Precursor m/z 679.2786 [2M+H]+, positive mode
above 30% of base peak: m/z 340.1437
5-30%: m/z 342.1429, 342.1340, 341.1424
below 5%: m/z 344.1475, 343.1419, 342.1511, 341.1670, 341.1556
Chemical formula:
C16H22ClN3O3
Degrees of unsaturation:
7
Instrument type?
Bruker timsTOF Pro 2
Energy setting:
20 eV
CCS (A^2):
238.6
